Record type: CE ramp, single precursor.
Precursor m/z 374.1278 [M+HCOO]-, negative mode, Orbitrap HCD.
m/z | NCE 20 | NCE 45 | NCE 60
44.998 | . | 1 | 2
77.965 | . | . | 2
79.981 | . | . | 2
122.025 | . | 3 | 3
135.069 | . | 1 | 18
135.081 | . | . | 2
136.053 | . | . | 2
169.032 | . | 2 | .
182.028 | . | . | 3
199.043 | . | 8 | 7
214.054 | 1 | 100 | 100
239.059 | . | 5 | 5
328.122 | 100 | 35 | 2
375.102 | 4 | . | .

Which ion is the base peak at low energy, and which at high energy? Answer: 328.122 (C15H22NO5S-) and 214.054 (C9H12NO3S-), respectively.
1. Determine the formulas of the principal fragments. 328.122 C15H22NO5S-, 214.054 C9H12NO3S-
2. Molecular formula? C15H23NO5S
3. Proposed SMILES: COc1cc(C)c(C)cc1S(=O)(=O)NCC1(O)CCOCC1
